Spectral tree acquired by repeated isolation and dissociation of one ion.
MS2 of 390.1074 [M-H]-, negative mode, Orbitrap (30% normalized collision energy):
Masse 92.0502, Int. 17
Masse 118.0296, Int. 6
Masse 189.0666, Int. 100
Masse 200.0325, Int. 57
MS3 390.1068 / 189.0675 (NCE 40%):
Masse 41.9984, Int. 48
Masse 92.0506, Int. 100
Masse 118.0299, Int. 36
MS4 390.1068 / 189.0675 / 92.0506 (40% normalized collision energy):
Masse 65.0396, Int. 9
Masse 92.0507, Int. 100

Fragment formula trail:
C19H15F3N3O3-, minus C9H6F3NO gives C10H9N2O2-, minus C4H3NO2 gives C6H6N-
Formula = C19H16F3N3O3
Smiles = CCNC(=O)c1ccc(NC(=O)c2cc3c(C(F)(F)F)cc(C)nc3o2)cc1
